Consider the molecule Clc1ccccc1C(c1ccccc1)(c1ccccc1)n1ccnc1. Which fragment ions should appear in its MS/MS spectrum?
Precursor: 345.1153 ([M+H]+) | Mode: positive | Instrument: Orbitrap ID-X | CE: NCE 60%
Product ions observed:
242.1086 6 C19H14+
241.1009 30 C19H13+
240.0930 4 C19H12+
239.0853 6 C19H11+
226.0777 3
215.0853 2
199.0307 20 C13H8Cl+
165.0697 100 C13H9+
125.0151 3 C7H6Cl+
